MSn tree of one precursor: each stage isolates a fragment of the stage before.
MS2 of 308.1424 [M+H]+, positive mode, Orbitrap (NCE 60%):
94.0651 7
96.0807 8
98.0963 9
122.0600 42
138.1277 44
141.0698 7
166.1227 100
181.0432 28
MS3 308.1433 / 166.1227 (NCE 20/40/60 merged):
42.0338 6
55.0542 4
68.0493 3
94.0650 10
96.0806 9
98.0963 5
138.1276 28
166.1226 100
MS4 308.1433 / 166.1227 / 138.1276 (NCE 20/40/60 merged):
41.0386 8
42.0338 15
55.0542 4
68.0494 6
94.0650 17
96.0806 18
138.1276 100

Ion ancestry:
C15H22N3O2S+, minus C5H6N2OS gives C10H16NO+, minus CO gives C9H16N+
1. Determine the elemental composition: C15H21N3O2S
2. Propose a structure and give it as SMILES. Cc1cnc2n(c1=O)C(CC(=O)N1CCC(C)CC1)CS2
